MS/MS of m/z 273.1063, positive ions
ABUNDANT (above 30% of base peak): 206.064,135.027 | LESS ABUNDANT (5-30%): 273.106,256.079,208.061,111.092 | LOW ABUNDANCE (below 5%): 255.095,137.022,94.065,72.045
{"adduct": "[M+H]+", "formula": "C15H16N2OS", "smiles": "O=C(NCCn1cccc1)C1CSc2ccccc21", "instrument": "Bruker timsTOF Pro 2", "collision_energy": "20 eV", "ccs": "157.2"}
